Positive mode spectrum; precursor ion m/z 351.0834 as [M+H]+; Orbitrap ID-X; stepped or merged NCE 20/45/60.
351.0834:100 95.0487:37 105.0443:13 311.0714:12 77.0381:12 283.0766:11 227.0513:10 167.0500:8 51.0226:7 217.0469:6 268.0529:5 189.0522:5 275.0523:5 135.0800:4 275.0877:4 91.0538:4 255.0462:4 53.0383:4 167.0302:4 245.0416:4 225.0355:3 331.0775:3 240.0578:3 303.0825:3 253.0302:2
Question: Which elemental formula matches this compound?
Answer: C18H13F3O4
Question: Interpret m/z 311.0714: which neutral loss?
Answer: F2H2
Question: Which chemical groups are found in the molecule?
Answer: methoxy; benzene ring; trifluoromethyl
Question: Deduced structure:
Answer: COc1cc(C)c2c(=O)c(Oc3ccccc3)c(C(F)(F)F)oc2c1
